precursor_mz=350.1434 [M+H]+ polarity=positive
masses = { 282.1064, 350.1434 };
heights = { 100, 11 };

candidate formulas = C19H19N5S (0.0 ppm), C11H20F5N5S (+0.5 ppm), C15H22ClF2N3O2 (-2.1 ppm), C14H23NO9 (-3.3 ppm), C21H20ClN3 (+4.4 ppm); 32 CHNOPSFCl formulas within 5 ppm
formula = C19H19N5S
smiles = Cc1nc(NCc2ccccc2Cn2ccnc2)c2c(C)csc2n1
instrument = Orbitrap ID-X
collision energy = 20% (normalized)
